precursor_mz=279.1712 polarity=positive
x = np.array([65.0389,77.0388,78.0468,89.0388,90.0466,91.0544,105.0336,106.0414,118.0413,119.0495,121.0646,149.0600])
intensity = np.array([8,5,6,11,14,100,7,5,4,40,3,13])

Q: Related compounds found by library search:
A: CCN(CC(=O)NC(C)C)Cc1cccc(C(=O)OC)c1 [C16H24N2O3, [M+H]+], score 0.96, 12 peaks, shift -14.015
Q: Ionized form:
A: [M+H]+
Q: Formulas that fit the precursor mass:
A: C15H22N2O3 (+3.2 ppm), C13H19FN6 (-5.7 ppm), C8H19FN8O2 (+8.7 ppm), C12H26N2O3S (-9.0 ppm); 14 CHNOPSFCl formulas within 10 ppm
Q: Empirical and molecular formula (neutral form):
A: C15H22N2O3
Q: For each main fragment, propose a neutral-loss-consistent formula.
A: 149.0600 C9H9O2+, 119.0495 C8H7O+, 91.0544 C7H7+, 90.0466 C7H6+, 89.0388 C7H5+
Q: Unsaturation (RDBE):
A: 6
Q: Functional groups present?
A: ester; amide; methoxy; tertiary amine; benzene ring
Q: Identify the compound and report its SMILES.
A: c1c(CN(CC)CC(=O)NCC)cccc1C(=O)OC
Q: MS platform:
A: Bruker timsTOF Pro 2
Q: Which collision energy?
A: 60 eV
Q: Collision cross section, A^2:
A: 168.0
